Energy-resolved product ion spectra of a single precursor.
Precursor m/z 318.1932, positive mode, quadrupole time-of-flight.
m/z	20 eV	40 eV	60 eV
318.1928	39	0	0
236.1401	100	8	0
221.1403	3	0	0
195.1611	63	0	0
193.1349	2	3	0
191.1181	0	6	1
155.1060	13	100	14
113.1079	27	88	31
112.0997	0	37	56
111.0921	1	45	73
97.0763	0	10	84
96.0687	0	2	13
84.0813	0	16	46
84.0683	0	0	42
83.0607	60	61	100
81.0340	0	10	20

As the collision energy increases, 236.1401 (C12H18N3O2+) gives way to 83.0607 (C4H7N2+) as the dominant ion.
Question: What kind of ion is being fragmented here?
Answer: [M+H]+
Question: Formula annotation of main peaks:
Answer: 236.1401 C12H18N3O2+; 195.1611 C10H19N4+; 113.1079 C6H13N2+; 112.0997 C6H12N2+; 111.0921 C6H11N2+; 97.0763 C5H9N2+; 96.0687 C5H8N2+; 84.0813 C5H10N+
Question: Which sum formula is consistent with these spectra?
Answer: C16H23N5O2
Question: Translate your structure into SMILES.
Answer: O=C(NCc1ccoc1)N1CCN(CC)C(c2nccn2C)C1
